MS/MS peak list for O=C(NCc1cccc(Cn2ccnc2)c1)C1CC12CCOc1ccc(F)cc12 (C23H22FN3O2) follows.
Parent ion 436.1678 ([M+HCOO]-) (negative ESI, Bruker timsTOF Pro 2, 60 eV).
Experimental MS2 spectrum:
+++ >30% | 177.073
++ 5-30% | 175.056, 161.041, 149.040, 148.033
+ <5% | 159.062, 151.056, 111.025
CCS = 201.3
